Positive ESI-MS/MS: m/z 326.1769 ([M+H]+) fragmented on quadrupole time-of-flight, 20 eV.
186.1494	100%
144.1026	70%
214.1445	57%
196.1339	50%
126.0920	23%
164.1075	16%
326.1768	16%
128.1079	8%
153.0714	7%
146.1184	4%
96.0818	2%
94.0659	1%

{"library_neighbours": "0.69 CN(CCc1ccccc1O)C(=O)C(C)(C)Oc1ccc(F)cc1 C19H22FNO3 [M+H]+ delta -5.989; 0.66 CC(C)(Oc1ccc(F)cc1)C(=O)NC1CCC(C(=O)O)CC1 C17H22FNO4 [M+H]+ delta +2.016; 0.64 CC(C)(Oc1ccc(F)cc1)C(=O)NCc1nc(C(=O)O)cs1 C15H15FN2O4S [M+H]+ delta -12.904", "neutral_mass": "325.1689", "formula": "C17H24FNO4", "precursor_ion": "C17H25FNO4+", "smiles": "c1cc(F)ccc1OC(C)(C)C(=O)N1CCC(O)(COC)CC1"}
